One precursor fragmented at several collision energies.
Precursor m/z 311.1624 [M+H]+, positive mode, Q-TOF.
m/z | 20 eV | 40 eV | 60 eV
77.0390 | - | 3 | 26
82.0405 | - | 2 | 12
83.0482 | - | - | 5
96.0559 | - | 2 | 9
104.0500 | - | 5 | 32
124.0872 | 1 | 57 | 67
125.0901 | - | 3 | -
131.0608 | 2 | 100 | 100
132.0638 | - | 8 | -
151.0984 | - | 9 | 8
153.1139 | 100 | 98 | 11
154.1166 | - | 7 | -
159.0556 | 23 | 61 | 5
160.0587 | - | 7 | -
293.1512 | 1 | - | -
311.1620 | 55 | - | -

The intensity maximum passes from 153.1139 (C7H13N4+) at low energy to 131.0608 (C8H7N2+) at high energy.
{"formula": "C16H18N6O", "smiles": "O=C(Cc1n[nH]c2ccccc12)N1CCCC(c2nnc[nH]2)C1", "name": "2-(1H-indazol-3-yl)-1-[3-(4H-1,2,4-triazol-3-yl)piperidin-1-yl]ethan-1-one"}
